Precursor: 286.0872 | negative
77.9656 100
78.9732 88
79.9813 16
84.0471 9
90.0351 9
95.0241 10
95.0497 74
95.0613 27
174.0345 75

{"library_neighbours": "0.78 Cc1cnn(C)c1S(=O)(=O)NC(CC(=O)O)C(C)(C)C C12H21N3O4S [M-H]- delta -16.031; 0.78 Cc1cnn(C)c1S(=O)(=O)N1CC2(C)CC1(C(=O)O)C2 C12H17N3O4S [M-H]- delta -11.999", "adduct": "[M-H]-", "formula": "C11H17N3O4S", "fragments": "174.0345 C5H8N3O2S-; 78.9732 HNO2S-; 77.9656 NO2S-", "smiles": "S(=O)(=O)(NC1(CC(=O)O)CCC1)c1cn(C)c(C)n1", "instrument": "Bruker timsTOF Pro 2", "collision_energy": "60 eV"}
